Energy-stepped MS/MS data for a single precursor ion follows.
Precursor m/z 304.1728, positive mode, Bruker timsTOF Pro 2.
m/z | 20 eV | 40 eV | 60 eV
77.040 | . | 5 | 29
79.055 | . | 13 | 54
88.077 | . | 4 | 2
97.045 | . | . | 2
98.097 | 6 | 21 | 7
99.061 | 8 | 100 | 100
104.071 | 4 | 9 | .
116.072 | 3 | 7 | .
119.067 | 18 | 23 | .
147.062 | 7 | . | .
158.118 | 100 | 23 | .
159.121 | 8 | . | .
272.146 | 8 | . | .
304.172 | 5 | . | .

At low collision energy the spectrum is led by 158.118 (C8H16NO2+); at high energy, 99.061 (C6H8F+) takes over.
1. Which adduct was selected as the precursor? [M+H]+
2. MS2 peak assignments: 158.118 C8H16NO2+, 119.067 C6H9F2+, 99.061 C6H8F+, 98.097 C6H12N+
3. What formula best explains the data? C15H23F2NO3
4. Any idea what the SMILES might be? COC(=O)C(C)N(C(=O)C1CCC(F)(F)CC1)C1CCC1
